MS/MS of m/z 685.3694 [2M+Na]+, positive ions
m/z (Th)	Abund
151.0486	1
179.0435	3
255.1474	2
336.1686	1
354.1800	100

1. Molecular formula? C18H25N3O3
2. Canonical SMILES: CC(=O)NCC(=O)NCC(=O)N1CCCC(c2ccccc2)CC1
3. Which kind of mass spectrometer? Bruker timsTOF Pro 2
4. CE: 60 eV
5. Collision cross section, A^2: 251.2
